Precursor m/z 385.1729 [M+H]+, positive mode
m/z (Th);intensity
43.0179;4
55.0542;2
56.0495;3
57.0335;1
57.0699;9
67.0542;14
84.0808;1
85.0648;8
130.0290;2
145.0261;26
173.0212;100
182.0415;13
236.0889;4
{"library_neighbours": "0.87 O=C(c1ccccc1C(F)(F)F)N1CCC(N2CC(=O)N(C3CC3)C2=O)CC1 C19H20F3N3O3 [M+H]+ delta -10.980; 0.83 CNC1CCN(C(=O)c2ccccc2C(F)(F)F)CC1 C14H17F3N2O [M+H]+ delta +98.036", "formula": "C19H23F3N2O3", "diagnostic_ions": "57.0699 = butyl cation", "smiles": "C1CN(C(=O)c2ccccc2C(F)(F)F)CCC1NC(=O)C1CCOCC1", "instrument": "Orbitrap ID-X", "collision_energy": "60% (normalized)"}
